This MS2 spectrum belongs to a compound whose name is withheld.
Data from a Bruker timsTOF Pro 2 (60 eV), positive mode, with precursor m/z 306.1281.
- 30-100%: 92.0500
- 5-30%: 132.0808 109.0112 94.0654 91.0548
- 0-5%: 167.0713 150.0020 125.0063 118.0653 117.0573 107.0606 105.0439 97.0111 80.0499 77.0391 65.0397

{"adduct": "[M+H]+", "formula": "C15H19N3O2S", "smiles": "CN(C)S(=O)(=O)c1ccccc1CNCc1cccnc1"}
